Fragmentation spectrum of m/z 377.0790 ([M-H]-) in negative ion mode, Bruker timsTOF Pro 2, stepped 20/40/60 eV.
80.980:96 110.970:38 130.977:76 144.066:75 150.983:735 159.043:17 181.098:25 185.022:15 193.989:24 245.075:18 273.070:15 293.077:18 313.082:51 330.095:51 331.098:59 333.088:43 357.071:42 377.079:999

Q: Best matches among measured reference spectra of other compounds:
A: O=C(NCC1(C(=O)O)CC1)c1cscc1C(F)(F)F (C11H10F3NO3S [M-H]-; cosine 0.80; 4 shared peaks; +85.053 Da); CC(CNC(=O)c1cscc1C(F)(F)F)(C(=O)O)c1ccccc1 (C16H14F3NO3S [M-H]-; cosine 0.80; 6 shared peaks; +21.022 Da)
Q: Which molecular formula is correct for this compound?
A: C15H17F3N2O4S
Q: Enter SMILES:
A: CC(C)C(C(=O)O)N1CCC(NC(=O)c2cscc2C(F)(F)F)C1=O
